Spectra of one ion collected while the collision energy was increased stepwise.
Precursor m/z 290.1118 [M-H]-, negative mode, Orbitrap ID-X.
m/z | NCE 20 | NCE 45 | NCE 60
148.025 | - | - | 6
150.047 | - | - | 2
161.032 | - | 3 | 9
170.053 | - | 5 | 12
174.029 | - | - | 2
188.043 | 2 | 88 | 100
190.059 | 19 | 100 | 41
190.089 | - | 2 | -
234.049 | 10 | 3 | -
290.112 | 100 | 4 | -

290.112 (C12H15F3N3O2-) rules the low-energy spectrum, and 188.043 (C7H5F3N3-) rules the high-energy one.
1. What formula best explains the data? C12H16F3N3O2
2. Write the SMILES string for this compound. CC(C)(C)OC(=O)N1CCc2c(C(F)(F)F)n[nH]c2C1
